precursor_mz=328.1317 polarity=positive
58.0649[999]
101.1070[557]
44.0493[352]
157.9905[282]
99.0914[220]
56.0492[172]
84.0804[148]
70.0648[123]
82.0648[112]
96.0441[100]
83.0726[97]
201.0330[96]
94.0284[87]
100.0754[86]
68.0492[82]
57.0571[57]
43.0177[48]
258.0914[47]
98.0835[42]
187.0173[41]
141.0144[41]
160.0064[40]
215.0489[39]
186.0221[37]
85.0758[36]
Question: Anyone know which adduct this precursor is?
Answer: [M+H]+
Question: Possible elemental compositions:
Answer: C9H22ClN7O2S (0.0 ppm), C13H23ClFNO5 (-1.4 ppm), C16H22ClNO4 (+2.1 ppm), C14H21N3O4S (-2.6 ppm), C22H17NO2 (-4.6 ppm); 26 CHNOPSFCl formulas within 5 ppm
Question: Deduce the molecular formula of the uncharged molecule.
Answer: C14H21N3O4S
Question: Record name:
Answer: 1-{4-[(4-ethoxypyridin-3-yl)sulfonyl]-1,4-diazepan-1-yl}ethan-1-one
Question: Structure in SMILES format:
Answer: CCOc1ccncc1S(=O)(=O)N1CCCN(C(C)=O)CC1
Question: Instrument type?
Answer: Orbitrap ID-X
Question: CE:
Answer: NCE 60
